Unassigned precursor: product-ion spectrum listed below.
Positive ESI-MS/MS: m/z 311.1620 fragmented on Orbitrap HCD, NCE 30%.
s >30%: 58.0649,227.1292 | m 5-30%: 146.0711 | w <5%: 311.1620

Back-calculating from [M+H]+, 311.1620 - 1.0073 yields a neutral mass of 310.1547 Da.
The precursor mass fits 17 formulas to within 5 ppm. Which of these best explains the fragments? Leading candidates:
C13H27FN2OS2 -0.5 ppm, 96%
C16H18N6O +1.7 ppm, 100%
C13H19FN6O2 -2.0 ppm, 66%
C12H23FN2O6 +2.3 ppm, 96%
The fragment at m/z 146.0711 argues against C12H23FN2O6, since only C16H18N6O gives a fit, namely C8H8N3+.
C16H18N6O (+1.7 ppm, RDBE 11) gives the best fit to the product ions.
Annotated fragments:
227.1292 C13H15N4+, loss of C3H4N2O
146.0711 C8H8N3+, loss of C8H11N3O
58.0649 C3H8N+, loss of C13H11N5O
Candidate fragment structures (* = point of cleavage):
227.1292 *CN1CC2CN(c3ccc(C#N)cn3)CC2C1
146.0711 *CN(C*)c1ccc(C#N)cn1
The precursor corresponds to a C16H18N6O species with structure Cc1nnc(CN2CC3CN(c4ccc(C#N)cn4)CC3C2)o1.
